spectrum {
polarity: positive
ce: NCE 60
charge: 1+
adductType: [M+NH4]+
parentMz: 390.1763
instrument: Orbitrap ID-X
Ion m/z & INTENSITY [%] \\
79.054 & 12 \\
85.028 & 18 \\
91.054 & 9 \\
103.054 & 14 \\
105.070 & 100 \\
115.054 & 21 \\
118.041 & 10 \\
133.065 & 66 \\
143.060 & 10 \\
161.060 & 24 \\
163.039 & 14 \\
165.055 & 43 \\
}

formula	C17H24O9
fragments	165.055 C9H9O3+, 161.060 C10H9O2+, 133.065 C9H9O+, 115.054 C9H7+, 85.028 C4H5O2+
np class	Terpenoids; Monoterpenoids
groups	alcohol; methoxy; glycoside; benzene ring
smiles	COc1cc(C=CCO)cc(OC)c1OC1OC(CO)C(O)C(O)C1O
name	Syringin
